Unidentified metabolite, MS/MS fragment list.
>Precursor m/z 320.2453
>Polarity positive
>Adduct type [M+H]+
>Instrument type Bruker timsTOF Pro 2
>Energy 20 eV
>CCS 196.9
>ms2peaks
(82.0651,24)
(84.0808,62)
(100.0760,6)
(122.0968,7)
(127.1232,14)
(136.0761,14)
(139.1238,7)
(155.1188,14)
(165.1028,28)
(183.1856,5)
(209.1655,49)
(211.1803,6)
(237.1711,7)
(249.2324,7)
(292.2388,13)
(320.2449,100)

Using [M+H]+, the arithmetic 320.2453 - 1.0073 gives 319.2380 Da for M.
Candidates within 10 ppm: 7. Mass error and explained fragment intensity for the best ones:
C14H30FN5O2 -1.0 ppm, 60%
C17H29N5O +2.5 ppm, 100%
C15H34N3O2P -2.6 ppm, 55%
best_formula=C17H29N5O ppm_error=+2.5 rdbe=6
Main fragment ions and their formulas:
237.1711 C12H21N4O+, loss of C5H9N
136.0761 C8H10NO+, loss of C9H20N4
122.0968 C8H12N+, loss of C9H18N4O
84.0808 C5H10N+, loss of C12H20N4O; tetrahydropyridinium (piperidine type)
82.0651 C5H8N+, loss of C12H22N4O
Product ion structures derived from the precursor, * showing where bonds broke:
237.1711 *n1nnc(C(=O)NCC2CCCC(C)C2)c1C
136.0761 *C(=O)NCC1CCCC(*)C1
84.0808 *C1CCNCC1
82.0651 *C1CCNCC1
So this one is 5-methyl-N-[(3-methylcyclohexyl)methyl]-1-(piperidin-4-yl)-1H-1,2,3-triazole-4-carboxamide, C17H29N5O, with SMILES Cc1c(C(=O)NCC2CCCC(C)C2)nnn1C1CCNCC1.
